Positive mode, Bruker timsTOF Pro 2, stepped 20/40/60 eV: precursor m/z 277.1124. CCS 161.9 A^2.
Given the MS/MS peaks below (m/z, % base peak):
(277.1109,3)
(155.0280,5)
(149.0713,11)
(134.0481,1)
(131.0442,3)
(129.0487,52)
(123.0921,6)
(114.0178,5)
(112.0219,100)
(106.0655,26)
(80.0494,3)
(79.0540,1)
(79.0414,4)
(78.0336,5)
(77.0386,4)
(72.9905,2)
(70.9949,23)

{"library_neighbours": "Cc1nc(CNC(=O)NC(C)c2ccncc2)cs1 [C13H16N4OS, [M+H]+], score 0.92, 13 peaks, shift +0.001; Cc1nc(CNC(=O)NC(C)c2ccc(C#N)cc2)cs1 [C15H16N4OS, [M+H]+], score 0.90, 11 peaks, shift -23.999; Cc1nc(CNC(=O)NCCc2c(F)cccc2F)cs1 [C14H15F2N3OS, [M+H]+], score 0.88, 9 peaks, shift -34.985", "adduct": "[M+H]+", "neutral_mass": "276.1045", "formula": "C13H16N4OS", "fragments": "129.0487 C5H9N2S+; 112.0219 C5H6NS+; 106.0655 C7H8N+", "smiles": "Cc1nc(CNC(=O)NC(C)c2cccnc2)cs1"}
